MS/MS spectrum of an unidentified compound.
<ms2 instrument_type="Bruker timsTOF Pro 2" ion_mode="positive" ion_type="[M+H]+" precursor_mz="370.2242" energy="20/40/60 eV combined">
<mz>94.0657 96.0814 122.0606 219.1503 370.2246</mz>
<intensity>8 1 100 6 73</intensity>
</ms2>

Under [M+H]+, neutral M equals 370.2242 - 1.0073 = 369.2169 Da.
The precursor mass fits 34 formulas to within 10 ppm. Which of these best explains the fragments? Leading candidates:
C20H27N5O2 +1.2 ppm, 100%
C15H30F3N5S -1.3 ppm, 100%
C15H28ClN9 +3.5 ppm, 100%
C18H26F3N5 +7.8 ppm, 100%
C15H25F2N9 -8.6 ppm, 100%
On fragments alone C20H27N5O2 and C15H28ClN9 are a draw. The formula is C20H27N5O2 (+1.2 ppm, RDBE 10).
Explaining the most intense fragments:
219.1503 C13H19N2O+, loss of C7H9N3O
122.0606 C7H8NO+, loss of C13H20N4O
94.0657 C6H8N+, loss of C14H20N4O2
Fragment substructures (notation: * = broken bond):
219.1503 *C1CCCN(Cc2ccc(OC)nc2)CC1
122.0606 *Cc1ccc(OC)nc1
Structure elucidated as COc1ccc(CN2CCCC(N(Cc3cncnc3)C(C)=O)CC2)cn1; its formula is C20H27N5O2.
